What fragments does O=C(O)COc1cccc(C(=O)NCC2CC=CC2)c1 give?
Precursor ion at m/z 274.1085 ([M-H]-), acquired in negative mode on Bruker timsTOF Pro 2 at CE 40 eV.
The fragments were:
MZ: [92.0277, 93.0351, 106.0409, 136.0423, 148.0399, 216.1029]
y: [4.5, 48.6, 2.1, 3.4, 31.5, 100.0]
Ion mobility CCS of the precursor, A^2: 165.8
